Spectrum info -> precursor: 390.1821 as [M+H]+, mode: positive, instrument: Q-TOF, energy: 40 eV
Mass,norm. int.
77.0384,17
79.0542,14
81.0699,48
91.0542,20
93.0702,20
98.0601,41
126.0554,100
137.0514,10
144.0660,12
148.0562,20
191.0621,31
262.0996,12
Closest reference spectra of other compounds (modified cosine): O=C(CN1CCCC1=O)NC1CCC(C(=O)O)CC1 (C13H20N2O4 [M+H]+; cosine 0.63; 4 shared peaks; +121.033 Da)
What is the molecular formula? C20H24FN3O4
For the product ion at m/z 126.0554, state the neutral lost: C14H17FN2O2
Anyone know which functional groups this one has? amide; benzene ring; aryl fluoride
SMILES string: O=C(CCc1nc(-c2ccc(F)cc2)no1)N1CCOCCC12CCOCC2
